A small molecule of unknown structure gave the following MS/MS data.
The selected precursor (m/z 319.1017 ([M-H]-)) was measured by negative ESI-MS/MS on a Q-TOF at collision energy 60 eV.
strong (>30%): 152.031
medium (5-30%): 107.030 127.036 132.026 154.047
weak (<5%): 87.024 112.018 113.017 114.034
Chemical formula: C15H14F2N4O2
Propose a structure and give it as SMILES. Cc1cc(NC(=O)C(=O)N2CCc3c(F)cc(F)cc32)nn1C
